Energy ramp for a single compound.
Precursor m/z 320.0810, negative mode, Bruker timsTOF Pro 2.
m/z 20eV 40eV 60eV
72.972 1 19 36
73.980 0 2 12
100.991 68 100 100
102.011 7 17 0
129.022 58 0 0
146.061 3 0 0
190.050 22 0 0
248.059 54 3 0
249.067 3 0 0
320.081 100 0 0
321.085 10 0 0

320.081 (C15H15ClN3O3-) dominates at low energy and 100.991 (C3H2ClN2-) at high energy.
ADDUCT: [M-H]-
FRAGMENTS: 248.059 C12H11ClN3O-, 190.050 C10H8NO3-, 129.022 C5H6ClN2-, 100.991 C3H2ClN2-
FORMULA: C15H16ClN3O3
SMILES: n1(CC)ncc(Cl)c1C(=O)NCCc1ccc(C(=O)O)cc1
